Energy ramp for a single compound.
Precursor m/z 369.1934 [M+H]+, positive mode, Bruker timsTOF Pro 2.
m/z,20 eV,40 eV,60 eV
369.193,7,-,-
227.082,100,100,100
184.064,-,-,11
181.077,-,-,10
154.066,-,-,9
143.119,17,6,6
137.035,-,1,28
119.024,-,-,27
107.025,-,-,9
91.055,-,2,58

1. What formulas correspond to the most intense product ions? 227.082 C13H11N2O2+; 184.064 C11H8N2O+; 181.077 C12H9N2+; 143.119 C7H15N2O+; 137.035 C6H5N2O2+; 119.024 C6H3N2O+; 91.055 C7H7+
2. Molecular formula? C20H24N4O3
3. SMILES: Cc1ccc(Oc2ccc(NC(=O)N3CCN4CCOCC4C3)cn2)cc1
